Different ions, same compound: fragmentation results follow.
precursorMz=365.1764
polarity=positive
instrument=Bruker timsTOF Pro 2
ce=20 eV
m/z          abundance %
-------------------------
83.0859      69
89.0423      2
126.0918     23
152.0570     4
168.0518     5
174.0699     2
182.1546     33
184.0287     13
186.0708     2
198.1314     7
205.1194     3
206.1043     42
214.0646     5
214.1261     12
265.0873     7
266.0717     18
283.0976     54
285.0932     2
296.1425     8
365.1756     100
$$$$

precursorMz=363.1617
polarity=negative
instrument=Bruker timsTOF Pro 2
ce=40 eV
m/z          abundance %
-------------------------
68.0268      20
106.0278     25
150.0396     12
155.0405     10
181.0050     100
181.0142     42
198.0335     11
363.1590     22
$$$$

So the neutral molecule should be 364.1691 from 365.1764 as [M+H]+; 364.1690 from 363.1617 as [M-H]-.
1. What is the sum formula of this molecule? C16H24N6O2S
2. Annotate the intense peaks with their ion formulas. from the [M-H]- precursor, 198.0335 C7H8N3O2S-; 150.0396 C8H8NS-; 68.0268 C2H2N3-
3. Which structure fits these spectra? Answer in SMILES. CC(C)C(Sc1nnc(Cn2cncn2)o1)C(=O)NC1CCCCC1
